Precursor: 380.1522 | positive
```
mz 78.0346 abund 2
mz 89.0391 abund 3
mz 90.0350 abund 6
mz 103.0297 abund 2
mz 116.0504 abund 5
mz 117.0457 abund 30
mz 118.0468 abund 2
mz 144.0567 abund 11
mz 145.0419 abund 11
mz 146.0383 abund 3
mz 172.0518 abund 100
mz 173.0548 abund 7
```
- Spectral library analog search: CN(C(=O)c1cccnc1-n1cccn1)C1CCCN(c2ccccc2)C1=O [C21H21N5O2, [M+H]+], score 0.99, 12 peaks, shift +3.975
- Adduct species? [M+H]+
- Neutral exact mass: 379.1445
- Which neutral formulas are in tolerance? C20H18FN5O2 (+1.2 ppm), C14H26ClF4N3S (-6.0 ppm), C14H22F5NO5 (+8.2 ppm), C10H21F4N7O2S (+9.4 ppm); 91 CHNOPSFCl formulas within 10 ppm
- Formula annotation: C20H18FN5O2
- Identify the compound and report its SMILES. CN(C(=O)c1cccnc1-n1cccn1)C1CCN(c2ccccc2F)C1=O
- Name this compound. N-[1-(2-fluorophenyl)-2-oxopyrrolidin-3-yl]-N-methyl-2-(1H-pyrazol-1-yl)pyridine-3-carboxamide
- MS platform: Bruker timsTOF Pro 2
- CE: 60 eV
- CCS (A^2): 183.6
